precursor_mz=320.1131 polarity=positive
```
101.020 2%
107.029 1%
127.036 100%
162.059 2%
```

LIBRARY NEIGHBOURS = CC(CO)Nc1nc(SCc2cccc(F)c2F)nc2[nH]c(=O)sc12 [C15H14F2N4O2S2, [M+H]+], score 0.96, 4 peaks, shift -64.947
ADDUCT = [M+H]+
NEUTRAL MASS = 319.1054
FORMULA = C14H19F2NO3S
SMILES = COCCN(Cc1cccc(F)c1F)C1CCS(=O)(=O)C1
INSTRUMENT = Bruker timsTOF Pro 2
COLLISION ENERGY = 40 eV
CCS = 165.5
